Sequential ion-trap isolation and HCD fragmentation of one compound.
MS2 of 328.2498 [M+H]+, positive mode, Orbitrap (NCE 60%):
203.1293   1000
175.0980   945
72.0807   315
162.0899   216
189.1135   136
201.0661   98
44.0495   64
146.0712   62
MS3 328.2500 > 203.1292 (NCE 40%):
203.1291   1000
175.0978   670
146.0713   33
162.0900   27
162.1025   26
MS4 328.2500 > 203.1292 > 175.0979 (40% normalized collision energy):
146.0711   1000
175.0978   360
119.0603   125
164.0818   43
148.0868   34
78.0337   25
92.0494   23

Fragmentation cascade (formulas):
C19H30N5+ -(C8H15N)-> C11H15N4+ -(C2H4)-> C9H11N4+
- Give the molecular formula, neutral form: C19H29N5
- Elucidated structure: Cc1c(C)n(C2CCCC2)c2ncnc(N3CCCN(C)CC3)c12
- Compound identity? 1-{7-cyclopentyl-5,6-dimethyl-7H-pyrrolo[2,3-d]pyrimidin-4-yl}-4-methyl-1,4-diazepane
